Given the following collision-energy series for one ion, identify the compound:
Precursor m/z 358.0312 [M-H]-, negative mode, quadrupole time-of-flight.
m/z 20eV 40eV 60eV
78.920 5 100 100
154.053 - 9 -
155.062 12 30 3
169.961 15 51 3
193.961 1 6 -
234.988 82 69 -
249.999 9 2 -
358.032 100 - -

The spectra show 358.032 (C15H13BrN5O-) as the strongest signal at low energy, with 78.920 (Br-) taking its place at high energy.
{"fragments": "234.988 C10H8BrN2-, 155.062 C10H7N2-, 78.920 Br-", "formula": "C15H14BrN5O", "smiles": "Cc1c(C(=O)Nc2cnn(C)c2)cnn1-c1cccc(Br)c1"}
